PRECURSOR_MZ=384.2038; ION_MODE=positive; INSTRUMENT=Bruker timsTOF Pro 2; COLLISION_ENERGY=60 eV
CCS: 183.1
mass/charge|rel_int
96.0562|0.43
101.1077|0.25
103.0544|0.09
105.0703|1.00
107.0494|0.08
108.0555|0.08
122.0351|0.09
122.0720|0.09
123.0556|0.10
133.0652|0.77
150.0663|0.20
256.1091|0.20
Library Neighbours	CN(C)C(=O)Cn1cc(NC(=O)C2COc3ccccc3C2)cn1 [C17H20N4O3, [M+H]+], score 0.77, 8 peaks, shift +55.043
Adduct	[M+H]+
Formula	C20H25N5O3
Smiles	CN1CCN(C(=O)Cn2cc(NC(=O)C3COc4ccccc4C3)cn2)CC1
